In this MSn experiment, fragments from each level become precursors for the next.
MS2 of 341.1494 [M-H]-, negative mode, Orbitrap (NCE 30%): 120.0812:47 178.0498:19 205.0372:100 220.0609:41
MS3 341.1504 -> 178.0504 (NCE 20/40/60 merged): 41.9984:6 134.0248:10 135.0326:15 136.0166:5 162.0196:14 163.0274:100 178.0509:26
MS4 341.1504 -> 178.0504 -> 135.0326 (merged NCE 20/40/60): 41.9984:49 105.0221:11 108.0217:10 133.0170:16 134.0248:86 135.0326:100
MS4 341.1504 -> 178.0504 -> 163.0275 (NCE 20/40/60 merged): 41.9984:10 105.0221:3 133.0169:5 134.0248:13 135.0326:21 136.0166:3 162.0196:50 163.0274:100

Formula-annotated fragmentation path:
C19H21N2O4- -(C10H13NO)-> C9H8NO3- -(C2H3O)-> C7H5NO2-
C19H21N2O4- -(C10H13NO)-> C9H8NO3- -(CH3)-> C8H5NO3-
1. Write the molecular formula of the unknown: C19H22N2O4
2. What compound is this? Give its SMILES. COc1ccc(C(=O)NCC(=O)Nc2cc(C)cc(C)c2)cc1OC
